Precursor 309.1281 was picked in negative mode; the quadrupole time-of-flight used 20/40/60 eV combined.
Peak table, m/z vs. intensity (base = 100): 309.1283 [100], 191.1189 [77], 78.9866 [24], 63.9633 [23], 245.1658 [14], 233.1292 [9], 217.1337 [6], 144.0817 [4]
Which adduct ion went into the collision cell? [M-H]-. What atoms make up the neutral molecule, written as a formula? C15H22N2O3S. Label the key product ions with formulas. 245.1658 C15H21N2O-, 217.1337 C13H17N2O-, 191.1189 C11H15N2O-, 78.9866 CH3O2S-, 63.9633 O2S-. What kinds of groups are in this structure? amide; sulfone; aniline nitrogen; benzene ring. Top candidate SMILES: CCc1cccc(C)c1NCC(=O)NC1CCS(=O)(=O)C1.
